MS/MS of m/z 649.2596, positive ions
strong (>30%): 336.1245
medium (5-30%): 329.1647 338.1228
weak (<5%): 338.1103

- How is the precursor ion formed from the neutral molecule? [2M+Na]+
- Assigned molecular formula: C15H23NO4S
- Instrument: Bruker timsTOF Pro 2
- Which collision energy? 20 eV
- Collision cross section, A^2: 258.8
